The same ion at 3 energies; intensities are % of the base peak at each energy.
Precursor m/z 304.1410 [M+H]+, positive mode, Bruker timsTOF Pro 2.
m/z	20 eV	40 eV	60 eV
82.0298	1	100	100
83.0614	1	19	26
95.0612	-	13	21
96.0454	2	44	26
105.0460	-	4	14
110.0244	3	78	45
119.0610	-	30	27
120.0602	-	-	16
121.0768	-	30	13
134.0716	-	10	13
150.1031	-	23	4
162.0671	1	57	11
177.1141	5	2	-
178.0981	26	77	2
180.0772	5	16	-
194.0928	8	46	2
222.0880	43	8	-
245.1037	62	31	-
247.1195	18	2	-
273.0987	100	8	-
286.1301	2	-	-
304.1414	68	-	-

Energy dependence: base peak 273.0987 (C13H13N4O3+) at low CE -> 82.0298 (C4H4NO+) at high CE.
FRAGMENTS	273.0987 C13H13N4O3+; 247.1195 C12H15N4O2+; 245.1037 C12H13N4O2+; 222.0880 C10H12N3O3+; 194.0928 C9H12N3O2+; 180.0772 C8H10N3O2+; 178.0981 C9H12N3O+; 162.0671 C8H8N3O+
FORMULA	C14H17N5O3
SMILES	Cc1cc(C(=O)NC2CC(=O)N(C)C2c2ccnn2C)on1
